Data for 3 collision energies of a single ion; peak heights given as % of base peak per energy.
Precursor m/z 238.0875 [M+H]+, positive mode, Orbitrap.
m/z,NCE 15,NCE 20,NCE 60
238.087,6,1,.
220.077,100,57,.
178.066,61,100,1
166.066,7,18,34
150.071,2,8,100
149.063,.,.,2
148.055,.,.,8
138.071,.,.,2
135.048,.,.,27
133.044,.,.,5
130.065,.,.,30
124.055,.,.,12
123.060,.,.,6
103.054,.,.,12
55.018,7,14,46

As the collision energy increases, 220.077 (C12H11FNO2+) gives way to 150.071 (C9H9FN+) as the dominant ion.
Q: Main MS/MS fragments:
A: 220.077 C12H11FNO2+, 178.066 C10H9FNO+, 166.066 C9H9FNO+, 150.071 C9H9FN+, 135.048 C8H6FN+, 130.065 C9H8N+, 124.055 C7H7FN+, 103.054 C8H7+
Q: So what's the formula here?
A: C12H12FNO3
Q: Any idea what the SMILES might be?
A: O=C(O)CCN1C(=O)CCc2cc(F)ccc21
